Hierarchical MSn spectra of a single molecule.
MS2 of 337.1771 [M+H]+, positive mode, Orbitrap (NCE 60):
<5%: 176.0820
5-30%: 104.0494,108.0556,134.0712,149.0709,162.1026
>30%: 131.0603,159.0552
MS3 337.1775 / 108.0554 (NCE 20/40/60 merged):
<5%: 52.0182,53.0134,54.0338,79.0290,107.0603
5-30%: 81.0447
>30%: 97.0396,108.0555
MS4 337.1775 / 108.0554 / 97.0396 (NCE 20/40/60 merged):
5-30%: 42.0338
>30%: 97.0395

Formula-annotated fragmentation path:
C18H21N6O+, minus C13H15N3O gives C5H6N3+
formula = C18H20N6O
smiles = Cc1cnc2cc(C(=O)NC3CCCN(c4ncccn4)C3)ccn12
